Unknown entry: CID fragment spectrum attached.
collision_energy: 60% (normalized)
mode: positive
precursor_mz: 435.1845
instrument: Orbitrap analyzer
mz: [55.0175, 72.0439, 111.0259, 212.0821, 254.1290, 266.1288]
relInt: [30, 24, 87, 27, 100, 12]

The [M+H]+ assignment implies a neutral mass of 435.1845 - 1.0073 = 434.1772 Da.
Mass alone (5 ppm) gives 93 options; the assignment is C24H26N4O2S, error -1.0 ppm, RDBE 14.
Explained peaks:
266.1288 C16H16N3O+, loss of C8H11NOS
254.1290 C15H16N3O+, loss of C9H11NOS
212.0821 C12H10N3O+, loss of C12H17NOS
111.0259 C6H7S+, loss of C18H20N4O2
72.0439 C3H6NO+, loss of C21H21N3OS
55.0175 C3H3O+, loss of C21H24N4OS
Matched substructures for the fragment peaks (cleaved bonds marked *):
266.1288 *Cn1ccn2nc(-c3ccc(C(C)C)cc3)cc2c1=O
254.1290 *n1ccn2nc(-c3ccc(C(C)C)cc3)cc2c1=O
212.0821 *c1ccc(-c2cc3c(=O)n(*)ccn3n2)cc1
111.0259 *CCc1cccs1
It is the C24H26N4O2S compound drawn as CC(C)c1ccc(-c2cc3c(=O)n(CCC(=O)NCCc4cccs4)ccn3n2)cc1.
